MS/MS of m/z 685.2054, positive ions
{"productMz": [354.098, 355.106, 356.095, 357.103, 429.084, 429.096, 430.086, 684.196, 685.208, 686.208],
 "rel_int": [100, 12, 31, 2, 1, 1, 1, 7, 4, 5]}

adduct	[2M+Na]+
formula	C17H18ClN3O2
instrument	Bruker timsTOF Pro 2
collision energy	20 eV
ccs	248.4
